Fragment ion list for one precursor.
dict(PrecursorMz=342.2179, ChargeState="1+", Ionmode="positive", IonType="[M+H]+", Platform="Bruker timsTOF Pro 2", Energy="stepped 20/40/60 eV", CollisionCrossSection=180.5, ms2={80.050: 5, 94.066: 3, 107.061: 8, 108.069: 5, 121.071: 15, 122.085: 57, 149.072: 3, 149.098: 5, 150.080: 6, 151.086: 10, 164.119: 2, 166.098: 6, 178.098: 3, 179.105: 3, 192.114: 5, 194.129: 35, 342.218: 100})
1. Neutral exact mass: 341.2103
2. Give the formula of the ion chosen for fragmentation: C20H28N3O2+
3. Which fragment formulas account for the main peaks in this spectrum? 194.129 C10H16N3O+, 192.114 C10H14N3O+, 166.098 C8H12N3O+, 151.086 C8H11N2O+, 150.080 C8H10N2O+, 122.085 C7H10N2+, 107.061 C6H7N2+, 80.050 C5H6N+
4. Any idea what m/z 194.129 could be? C10H16N3O+
5. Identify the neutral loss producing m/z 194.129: C10H12O
6. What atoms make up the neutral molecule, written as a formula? C20H27N3O2
7. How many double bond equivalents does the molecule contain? 9
8. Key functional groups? amide, methoxy, aniline nitrogen, benzene ring, pyridine
9. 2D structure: O=C(c1ccnc(N(C)C)c1)N(CC)C(C)Cc1ccc(OC)cc1
